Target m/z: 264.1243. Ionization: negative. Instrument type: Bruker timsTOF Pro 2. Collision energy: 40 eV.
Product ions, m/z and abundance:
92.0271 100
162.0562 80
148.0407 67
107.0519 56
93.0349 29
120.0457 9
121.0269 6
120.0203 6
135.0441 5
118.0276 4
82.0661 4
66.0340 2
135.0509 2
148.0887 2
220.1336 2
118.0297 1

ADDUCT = [M-H]-
FORMULA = C14H19NO4
SMILES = COc1ccc(C(=O)NC(CC(C)C)C(=O)O)cc1
NAME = (2R)-2-[(4-methoxyphenyl)formamido]-4-methylpentanoic acid
